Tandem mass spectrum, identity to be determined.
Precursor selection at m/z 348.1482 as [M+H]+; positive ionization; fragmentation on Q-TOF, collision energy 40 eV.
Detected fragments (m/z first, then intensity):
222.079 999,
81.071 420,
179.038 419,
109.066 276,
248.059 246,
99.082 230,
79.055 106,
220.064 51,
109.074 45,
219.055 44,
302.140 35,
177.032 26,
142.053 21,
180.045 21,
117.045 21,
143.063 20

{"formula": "C18H22ClN3O2", "smiles": "N#Cc1ccc(N2CCN(C(=O)C3(O)CCCCC3)CC2)c(Cl)c1", "name": "3-chloro-4-[4-(1-hydroxycyclohexanecarbonyl)piperazin-1-yl]benzonitrile"}
